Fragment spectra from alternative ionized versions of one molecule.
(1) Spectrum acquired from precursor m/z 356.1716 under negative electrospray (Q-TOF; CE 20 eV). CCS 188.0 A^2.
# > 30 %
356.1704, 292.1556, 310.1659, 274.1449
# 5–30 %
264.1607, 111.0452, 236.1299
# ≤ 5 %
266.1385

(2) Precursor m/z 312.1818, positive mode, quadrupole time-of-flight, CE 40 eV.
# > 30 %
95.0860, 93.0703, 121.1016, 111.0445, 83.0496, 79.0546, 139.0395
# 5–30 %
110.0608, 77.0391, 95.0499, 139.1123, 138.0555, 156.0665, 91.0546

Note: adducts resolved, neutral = 311.1734 from 356.1716 as [M+HCOO]-; 311.1745 from 312.1818 as [M+H]+.
Question: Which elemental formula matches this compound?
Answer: C16H25NO5
Question: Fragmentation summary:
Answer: from the [M+HCOO]- precursor, 310.1659 C16H24NO5-, 292.1556 C16H22NO4-, 274.1449 C16H20NO3-, 264.1607 C15H22NO3-, 111.0452 C6H7O2-
Question: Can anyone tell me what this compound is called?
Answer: (3R,4S,5R)-3,4,5-trihydroxy-N-{6-oxaspiro[4.5]decan-9-yl}cyclohex-1-ene-1-carboxamide
Question: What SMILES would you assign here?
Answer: O=C(NC1CCOC2(CCCC2)C1)C1=CC(O)C(O)C(O)C1
